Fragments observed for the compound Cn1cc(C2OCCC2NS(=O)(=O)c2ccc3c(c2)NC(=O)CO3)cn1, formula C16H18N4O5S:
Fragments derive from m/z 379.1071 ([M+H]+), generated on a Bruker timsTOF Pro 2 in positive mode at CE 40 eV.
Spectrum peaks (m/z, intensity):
212.0011  18, 196.0068  14, 167.1062  27, 164.0347  23, 151.0867  6, 150.1024  8, 148.0397  100, 136.0873  20, 123.0552  6, 106.0287  9, 95.0605  10, 84.0443  12
